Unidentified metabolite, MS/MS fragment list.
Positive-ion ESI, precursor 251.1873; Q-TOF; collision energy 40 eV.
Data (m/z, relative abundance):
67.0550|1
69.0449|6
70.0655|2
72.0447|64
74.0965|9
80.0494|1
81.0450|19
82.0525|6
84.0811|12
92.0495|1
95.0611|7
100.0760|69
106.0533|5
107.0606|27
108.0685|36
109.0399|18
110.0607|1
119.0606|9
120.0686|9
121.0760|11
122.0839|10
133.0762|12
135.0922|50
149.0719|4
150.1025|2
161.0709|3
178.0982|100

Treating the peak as [M+H]+ leaves a neutral of 251.1873 - 1.0073 = 250.1800 Da.
There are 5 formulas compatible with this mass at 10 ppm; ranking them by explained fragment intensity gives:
C13H22N4O +2.6 ppm, 99%
C10H23FN4O2 -1.9 ppm, 32%
C11H27N2O2P -4.0 ppm, 32%
Fragments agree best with C13H22N4O, which has 5 rings plus double bonds and a +2.6 ppm error.
Here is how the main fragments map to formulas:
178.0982 C9H12N3O+, loss of diethylamine (C4H11N)
135.0922 C8H11N2+, loss of C5H12N2O
108.0685 C6H8N2+, loss of C7H15N2O
107.0606 C6H7N2+, loss of C7H16N2O
100.0760 C5H10NO+, loss of C8H13N3
81.0450 C4H5N2+, loss of C9H18N2O
72.0447 C3H6NO+, loss of C10H17N3
Fragments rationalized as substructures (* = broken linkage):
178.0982 *C(=O)N1CCCCC1c1ncc[nH]1
135.0922 *CCCCC(*)c1ncc[nH]1
108.0685 *CCC(*)c1ncc[nH]1
107.0606 *CCC(*)c1ncc[nH]1
Conclusion: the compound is CCN(CC)C(=O)N1CCCCC1c1ncc[nH]1, formula C13H22N4O.
